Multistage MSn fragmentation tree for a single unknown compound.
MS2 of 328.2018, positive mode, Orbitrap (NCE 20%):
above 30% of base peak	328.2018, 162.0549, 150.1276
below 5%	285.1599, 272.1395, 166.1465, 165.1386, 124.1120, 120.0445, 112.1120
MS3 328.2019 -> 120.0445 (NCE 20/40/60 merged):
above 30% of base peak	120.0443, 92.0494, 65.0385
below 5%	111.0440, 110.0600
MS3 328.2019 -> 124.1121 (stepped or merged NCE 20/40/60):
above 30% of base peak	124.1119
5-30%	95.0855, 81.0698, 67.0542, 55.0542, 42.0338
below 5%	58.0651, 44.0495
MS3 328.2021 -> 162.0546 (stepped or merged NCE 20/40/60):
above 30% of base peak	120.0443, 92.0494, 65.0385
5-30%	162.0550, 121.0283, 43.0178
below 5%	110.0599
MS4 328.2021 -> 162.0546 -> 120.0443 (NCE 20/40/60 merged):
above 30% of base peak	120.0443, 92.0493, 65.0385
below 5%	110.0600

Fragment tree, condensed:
C19H26N3O2+ -(C12H20N2O)-> C7H6NO+
C19H26N3O2+ -(C11H12N2O2)-> C8H14N+
C19H26N3O2+ -(C10H18N2)-> C9H8NO2+ -(C2H2O)-> C7H6NO+
Question: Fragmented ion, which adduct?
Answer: [M+H]+
Question: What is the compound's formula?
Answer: C19H25N3O2
Question: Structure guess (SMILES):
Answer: c1cc(NC(C)=O)ccc1C(=O)N1CC(N2CC3CCCC3C2)C1
